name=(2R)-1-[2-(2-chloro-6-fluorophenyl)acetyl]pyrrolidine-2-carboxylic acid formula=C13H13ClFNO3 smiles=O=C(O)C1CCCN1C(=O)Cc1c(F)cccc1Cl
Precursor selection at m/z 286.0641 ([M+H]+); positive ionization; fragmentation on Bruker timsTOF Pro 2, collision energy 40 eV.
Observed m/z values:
Medium (5-30%) at m/z 70.0660, 116.0718.
Large (above 30% of base peak) at m/z 143.0070.
Ion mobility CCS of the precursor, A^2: 155.6
